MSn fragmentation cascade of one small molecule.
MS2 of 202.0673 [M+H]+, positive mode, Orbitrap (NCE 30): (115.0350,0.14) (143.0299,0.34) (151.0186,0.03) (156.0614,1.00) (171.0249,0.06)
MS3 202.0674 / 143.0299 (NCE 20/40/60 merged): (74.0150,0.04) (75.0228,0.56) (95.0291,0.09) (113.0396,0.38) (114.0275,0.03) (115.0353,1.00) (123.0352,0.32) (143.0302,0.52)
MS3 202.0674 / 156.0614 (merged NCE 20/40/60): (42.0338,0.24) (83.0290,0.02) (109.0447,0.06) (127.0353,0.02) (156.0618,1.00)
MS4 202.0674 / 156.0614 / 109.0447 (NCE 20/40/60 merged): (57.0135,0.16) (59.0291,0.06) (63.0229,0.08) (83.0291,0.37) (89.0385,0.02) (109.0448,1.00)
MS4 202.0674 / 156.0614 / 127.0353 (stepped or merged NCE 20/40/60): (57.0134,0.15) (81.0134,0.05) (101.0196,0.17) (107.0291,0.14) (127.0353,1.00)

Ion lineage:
C9H10F2NO2+, minus C2H5NO gives C7H5F2O+
C9H10F2NO2+, minus CH2O2 gives C8H8F2N+, minus CH2FN gives C7H6F+
C9H10F2NO2+, minus CH2O2 gives C8H8F2N+, minus CH3N gives C7H5F2+
Formula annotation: C9H9F2NO2
Structure, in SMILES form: CNC(C(=O)O)c1cc(F)ccc1F
